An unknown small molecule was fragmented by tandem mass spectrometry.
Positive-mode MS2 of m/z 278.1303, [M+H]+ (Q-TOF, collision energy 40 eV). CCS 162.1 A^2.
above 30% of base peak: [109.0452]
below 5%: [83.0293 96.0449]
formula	C14H16FN3O2
smiles	Cc1cc(CNC(=O)N(C)Cc2ccc(F)cc2)on1
